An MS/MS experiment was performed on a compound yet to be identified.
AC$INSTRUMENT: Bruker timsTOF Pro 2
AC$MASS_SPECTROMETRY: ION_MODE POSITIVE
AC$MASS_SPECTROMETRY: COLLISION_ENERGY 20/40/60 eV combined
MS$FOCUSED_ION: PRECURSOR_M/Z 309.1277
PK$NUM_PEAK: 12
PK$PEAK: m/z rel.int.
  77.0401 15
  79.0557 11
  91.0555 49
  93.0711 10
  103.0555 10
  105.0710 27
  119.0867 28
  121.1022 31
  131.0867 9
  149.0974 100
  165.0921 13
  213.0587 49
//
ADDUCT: [M+H]+
NEUTRAL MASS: 308.1195
FRAGMENTS: 213.0587 C10H13O3S+; 149.0974 C10H13O+; 131.0867 C10H11+; 121.1022 C9H13+; 119.0867 C9H11+; 105.0710 C8H9+; 103.0555 C8H7+; 77.0401 C6H5+
FORMULA: C15H20N2O3S
GROUPS: methoxy, benzene ring, pyrazole
SMILES: O=S(=O)(c1cc(C)c(OC)c(C)c1C)n1nc(C)cc1C
